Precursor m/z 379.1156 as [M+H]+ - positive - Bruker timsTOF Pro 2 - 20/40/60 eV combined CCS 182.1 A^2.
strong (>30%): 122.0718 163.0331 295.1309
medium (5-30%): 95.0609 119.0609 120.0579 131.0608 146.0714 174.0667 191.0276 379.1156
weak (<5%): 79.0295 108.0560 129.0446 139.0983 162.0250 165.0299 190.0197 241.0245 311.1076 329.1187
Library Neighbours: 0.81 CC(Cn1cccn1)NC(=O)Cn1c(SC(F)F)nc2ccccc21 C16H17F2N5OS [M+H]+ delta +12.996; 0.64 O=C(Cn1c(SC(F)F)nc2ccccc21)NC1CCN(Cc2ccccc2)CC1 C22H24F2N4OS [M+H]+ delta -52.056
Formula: C16H16F2N6OS
Fragments: 295.1309 C15H15N6O+, 191.0276 C9H7N2OS+, 174.0667 C9H8N3O+, 146.0714 C8H8N3+, 139.0983 C6H11N4+, 131.0608 C8H7N2+, 122.0718 C6H8N3+, 119.0609 C7H7N2+
Smiles: O=C(Cn1c(SC(F)F)nc2ccccc21)NCCNc1cnccn1
